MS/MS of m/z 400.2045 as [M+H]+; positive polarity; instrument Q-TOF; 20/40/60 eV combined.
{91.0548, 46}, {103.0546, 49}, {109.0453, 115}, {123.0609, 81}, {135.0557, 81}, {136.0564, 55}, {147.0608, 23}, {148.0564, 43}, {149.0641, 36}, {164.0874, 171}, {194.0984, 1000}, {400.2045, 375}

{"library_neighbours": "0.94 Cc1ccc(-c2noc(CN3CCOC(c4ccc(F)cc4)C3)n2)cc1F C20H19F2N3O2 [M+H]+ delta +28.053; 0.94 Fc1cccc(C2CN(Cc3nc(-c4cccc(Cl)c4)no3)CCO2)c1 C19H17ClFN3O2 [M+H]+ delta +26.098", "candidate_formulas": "C16H32Cl2FN5O (+1.1 ppm), C15H26FN9OS (+1.8 ppm), C22H26FN3O3 (+3.5 ppm), C17H35ClNO5P (+7.7 ppm), C18H35ClFNO3S (-9.5 ppm); 76 CHNOPSFCl formulas within 10 ppm", "formula": "C22H26FN3O3", "precursor_ion": "C22H27FN3O3+", "fragments": "194.0984 C11H13FNO+, 164.0874 C10H11FN+, 149.0641 C9H8FN+, 148.0564 C9H7FN+, 136.0564 C8H7FN+, 123.0609 C8H8F+, 109.0453 C7H6F+, 103.0546 C8H7+", "smiles": "NC(=O)CCN(Cc1ccccc1)C(=O)CN1CCOC(c2ccc(F)cc2)C1"}
